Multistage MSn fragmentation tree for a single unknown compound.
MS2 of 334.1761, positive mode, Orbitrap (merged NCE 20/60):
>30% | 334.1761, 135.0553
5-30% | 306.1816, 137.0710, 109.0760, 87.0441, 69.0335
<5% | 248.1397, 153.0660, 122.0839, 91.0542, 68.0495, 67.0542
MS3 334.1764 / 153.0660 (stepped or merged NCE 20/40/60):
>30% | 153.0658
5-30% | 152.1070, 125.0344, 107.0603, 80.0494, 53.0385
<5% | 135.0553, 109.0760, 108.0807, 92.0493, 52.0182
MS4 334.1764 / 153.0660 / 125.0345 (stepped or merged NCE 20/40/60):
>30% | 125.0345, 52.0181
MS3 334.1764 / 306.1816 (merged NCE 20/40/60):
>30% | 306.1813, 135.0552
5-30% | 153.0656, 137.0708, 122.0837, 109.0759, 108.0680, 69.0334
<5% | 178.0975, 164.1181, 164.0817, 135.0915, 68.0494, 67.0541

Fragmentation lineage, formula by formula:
C17H24N3O4+, minus CO gives C16H24N3O3+
Adduct: [M+H]+
Formula: C17H23N3O4
Smiles: O=C(O)C1CCC(C2CCN(C(=O)c3cnc4n3CCC4)CC2)O1
